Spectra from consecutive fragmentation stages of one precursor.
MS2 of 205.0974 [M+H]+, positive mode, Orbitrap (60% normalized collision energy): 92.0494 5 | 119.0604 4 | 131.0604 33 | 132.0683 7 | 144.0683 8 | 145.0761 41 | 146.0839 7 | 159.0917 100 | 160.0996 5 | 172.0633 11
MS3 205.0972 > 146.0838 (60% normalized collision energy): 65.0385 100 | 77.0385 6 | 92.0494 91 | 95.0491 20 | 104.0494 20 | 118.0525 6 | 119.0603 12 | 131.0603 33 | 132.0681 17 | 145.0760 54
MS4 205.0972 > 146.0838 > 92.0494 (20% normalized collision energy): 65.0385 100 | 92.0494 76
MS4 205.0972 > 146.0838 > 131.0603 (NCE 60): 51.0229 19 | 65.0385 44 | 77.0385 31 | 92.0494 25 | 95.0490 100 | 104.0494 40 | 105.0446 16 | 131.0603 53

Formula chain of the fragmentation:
C11H13N2O2+ -(C2H3O2)-> C9H10N2+ -(CH3)-> C8H7N2+
- Give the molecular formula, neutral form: C11H12N2O2
- Report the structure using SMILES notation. CCc1nc2ccccc2n1CC(=O)O
